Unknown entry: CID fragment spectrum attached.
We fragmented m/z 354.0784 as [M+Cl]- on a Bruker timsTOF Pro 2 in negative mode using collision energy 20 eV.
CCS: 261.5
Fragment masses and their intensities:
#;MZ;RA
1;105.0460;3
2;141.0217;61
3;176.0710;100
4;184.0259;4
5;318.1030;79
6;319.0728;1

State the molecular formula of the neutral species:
C16H18ClN3O2
Tentative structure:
Cc1nccc(NC(=O)NC(CO)Cc2ccccc2)c1Cl
